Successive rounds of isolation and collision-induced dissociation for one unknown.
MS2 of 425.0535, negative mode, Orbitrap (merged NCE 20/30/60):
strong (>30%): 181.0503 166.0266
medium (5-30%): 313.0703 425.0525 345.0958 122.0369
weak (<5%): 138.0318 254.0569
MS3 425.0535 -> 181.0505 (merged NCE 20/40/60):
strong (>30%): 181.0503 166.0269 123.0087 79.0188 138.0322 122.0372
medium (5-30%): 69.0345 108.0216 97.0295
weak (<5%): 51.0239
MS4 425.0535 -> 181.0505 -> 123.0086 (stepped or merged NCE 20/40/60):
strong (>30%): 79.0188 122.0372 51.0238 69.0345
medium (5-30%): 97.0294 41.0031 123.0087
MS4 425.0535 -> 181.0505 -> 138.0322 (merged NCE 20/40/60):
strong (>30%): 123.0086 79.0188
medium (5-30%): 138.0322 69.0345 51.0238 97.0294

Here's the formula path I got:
C18H17O10S- -(C9H8O6S)-> C9H9O4- -(C3H6O)-> C6H3O3-
C18H17O10S- -(C9H8O6S)-> C9H9O4- -(C2H3O)-> C7H6O3-
Q: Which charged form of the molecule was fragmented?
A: [M-H]-
Q: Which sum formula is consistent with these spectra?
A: C18H18O10S
Q: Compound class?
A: Benzene and substituted derivatives / Benzophenones
Q: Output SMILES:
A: COC(=O)c1cc(OS(=O)(=O)O)cc(OC)c1C(=O)c1c(O)cc(C)cc1OC
